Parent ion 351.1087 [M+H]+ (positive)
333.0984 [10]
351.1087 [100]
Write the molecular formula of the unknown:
C18H14N4O4
What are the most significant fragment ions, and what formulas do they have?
333.0984 C18H13N4O3+
Connectivity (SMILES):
O=C(O)c1ccc(Nc2ccnc(Nc3cccc(C(=O)O)c3)n2)cc1
Which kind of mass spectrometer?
Orbitrap ID-X
Which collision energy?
NCE 20%
